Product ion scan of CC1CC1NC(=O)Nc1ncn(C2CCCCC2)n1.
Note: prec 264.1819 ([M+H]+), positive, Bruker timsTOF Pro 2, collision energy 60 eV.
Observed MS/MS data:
> peak 69.009 / 100 "C2HN2O+"
> peak 72.081 / 127 "C4H10N+"
> peak 83.086 / 26 "C6H11+"
> peak 84.019 / 51
> peak 85.051 / 508 "C2H5N4+"
> peak 111.031 / 999 "C3H3N4O+"
Collision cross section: 167.1
